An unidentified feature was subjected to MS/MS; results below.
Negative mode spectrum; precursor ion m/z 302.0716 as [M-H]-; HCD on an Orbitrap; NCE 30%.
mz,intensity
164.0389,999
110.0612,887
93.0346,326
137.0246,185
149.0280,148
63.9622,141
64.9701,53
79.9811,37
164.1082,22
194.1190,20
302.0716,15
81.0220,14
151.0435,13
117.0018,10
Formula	C12H17NO6S
Smiles	Cc1oc(CNS(=O)(=O)CC2CCCO2)cc1C(=O)O
